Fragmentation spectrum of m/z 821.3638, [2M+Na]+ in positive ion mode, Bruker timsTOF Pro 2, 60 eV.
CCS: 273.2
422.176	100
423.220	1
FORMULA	C21H23F2N5O
RDBE	12
